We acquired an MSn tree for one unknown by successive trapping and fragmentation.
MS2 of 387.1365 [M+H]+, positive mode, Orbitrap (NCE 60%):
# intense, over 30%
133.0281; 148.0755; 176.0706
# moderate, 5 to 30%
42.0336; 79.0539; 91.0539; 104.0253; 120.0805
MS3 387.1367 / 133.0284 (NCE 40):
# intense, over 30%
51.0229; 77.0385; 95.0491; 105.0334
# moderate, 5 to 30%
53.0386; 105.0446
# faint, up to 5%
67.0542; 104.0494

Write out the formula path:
C20H23N2O4S+, minus C12H18N2O2S gives C8H5O2+
Molecular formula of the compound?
C20H22N2O4S
Proposed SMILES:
CN(C)C(=O)c1cccc(C(=O)NC2CC(S(=O)(=O)c3ccccc3)C2)c1
